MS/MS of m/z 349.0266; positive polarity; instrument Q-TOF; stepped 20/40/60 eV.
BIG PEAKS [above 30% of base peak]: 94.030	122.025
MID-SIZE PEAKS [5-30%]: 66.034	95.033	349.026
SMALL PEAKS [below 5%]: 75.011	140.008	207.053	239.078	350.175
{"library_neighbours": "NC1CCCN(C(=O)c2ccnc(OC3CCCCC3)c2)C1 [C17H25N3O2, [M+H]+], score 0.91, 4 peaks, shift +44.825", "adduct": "[M+H]+", "candidate_formulas": "C12H7F3N2O7 (-3.5 ppm), C15H10Cl2N4O2 (+3.6 ppm), C13H14ClFN2O2S2 (+6.9 ppm); 137 CHNOPSFCl formulas within 10 ppm", "formula": "C15H10Cl2N4O2", "rdbe": "12", "smiles": "O=C(Nc1cc(-c2cc(Cl)cc(Cl)c2)[nH]n1)c1cccc(=O)[nH]1"}
